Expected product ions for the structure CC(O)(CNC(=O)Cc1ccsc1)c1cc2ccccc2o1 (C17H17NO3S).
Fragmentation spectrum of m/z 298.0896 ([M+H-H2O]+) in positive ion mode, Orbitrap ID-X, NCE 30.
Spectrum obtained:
-----
97.0103 [209]
133.0645 [86]
152.0163 [26]
174.0913 [1000]
-----
